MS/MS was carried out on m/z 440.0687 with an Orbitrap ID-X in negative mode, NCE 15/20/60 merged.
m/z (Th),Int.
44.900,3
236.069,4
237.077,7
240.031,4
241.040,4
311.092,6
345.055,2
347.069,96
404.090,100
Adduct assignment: [M+Cl]-
Determine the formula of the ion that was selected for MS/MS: C21H16Cl2N5O2-
In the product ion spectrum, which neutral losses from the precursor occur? ClH (hydrogen chloride) to 404.090
Which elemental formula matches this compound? C21H16ClN5O2
What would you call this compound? 4-{2-[(4-CHLOROPHENYL)AMINO]-1H-1,3-BENZODIAZOLE-5-CARBONYL}-N-METHYLPYRIDINE-2-CARBOXAMIDE
Top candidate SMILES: CNC(=O)c1cc(C(=O)c2ccc3nc(Nc4ccc(Cl)cc4)[nH]c3c2)ccn1
